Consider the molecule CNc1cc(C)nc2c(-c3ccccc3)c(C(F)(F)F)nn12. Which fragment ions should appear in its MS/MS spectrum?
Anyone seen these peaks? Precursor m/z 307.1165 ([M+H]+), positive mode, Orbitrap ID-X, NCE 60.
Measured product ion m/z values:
MID-SIZE PEAKS (5 to 30%):
238.1214; 260.0994; 307.1165
BIG PEAKS (over 30%):
80.0495; 197.0949; 211.1107; 212.1185; 232.0693
